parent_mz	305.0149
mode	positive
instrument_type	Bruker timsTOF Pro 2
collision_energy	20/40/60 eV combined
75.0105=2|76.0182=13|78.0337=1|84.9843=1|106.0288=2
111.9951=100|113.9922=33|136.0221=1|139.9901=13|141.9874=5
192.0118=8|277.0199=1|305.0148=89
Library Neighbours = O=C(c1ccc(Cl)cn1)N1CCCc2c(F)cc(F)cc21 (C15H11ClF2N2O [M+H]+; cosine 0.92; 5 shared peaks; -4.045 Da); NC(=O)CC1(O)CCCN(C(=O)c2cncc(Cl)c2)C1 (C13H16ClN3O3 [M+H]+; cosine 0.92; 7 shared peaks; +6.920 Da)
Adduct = [M+H-NH3]+
Neutral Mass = 321.0339
Formula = C14H12ClN3O2S
Fragments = 192.0118 C9H6NO2S+; 139.9901 C6H3ClNO+; 111.9951 C5H3ClN+; 76.0182 C5H2N+
Smiles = NC(=O)c1c(NC(=O)c2cc(Cl)ccn2)sc2c1CCC2
Name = N-{3-carbamoyl-4H,5H,6H-cyclopenta[b]thiophen-2-yl}-4-chloropyridine-2-carboxamide
